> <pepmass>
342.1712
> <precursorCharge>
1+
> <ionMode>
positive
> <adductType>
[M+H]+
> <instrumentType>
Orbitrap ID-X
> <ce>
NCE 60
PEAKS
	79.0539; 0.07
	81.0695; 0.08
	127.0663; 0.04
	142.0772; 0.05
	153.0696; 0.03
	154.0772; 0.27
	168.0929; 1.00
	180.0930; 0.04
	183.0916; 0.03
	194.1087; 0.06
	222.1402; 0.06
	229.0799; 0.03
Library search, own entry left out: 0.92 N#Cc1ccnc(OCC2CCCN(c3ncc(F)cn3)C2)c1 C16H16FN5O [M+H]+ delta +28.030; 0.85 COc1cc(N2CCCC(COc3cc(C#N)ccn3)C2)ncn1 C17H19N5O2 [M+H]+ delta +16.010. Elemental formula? C18H20FN5O. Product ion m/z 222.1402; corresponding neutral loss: C6H4N2O. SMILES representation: CCc1ncnc(N2CCCC(COc3cc(C#N)ccn3)C2)c1F.
